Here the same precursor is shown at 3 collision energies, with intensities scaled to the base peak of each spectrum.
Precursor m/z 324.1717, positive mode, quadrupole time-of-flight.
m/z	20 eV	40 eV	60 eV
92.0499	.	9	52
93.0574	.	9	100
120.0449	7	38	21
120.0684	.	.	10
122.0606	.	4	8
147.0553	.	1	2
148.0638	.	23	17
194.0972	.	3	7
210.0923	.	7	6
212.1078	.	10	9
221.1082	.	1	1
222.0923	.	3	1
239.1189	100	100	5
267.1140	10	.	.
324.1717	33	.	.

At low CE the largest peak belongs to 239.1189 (C15H15N2O+); by high CE, 93.0574 (C6H7N+) is largest.
Adduct: [M+H]+
Fragments: 239.1189 C15H15N2O+; 148.0638 C8H8N2O+; 120.0449 C7H6NO+; 93.0574 C6H7N+; 92.0499 C6H6N+
Formula: C19H21N3O2
Name: N-cyclopropyl-2-[(6-methylpyridin-3-yl)formamido]-3-phenylpropanamide
Smiles: Cc1ccc(C(=O)NC(Cc2ccccc2)C(=O)NC2CC2)cn1
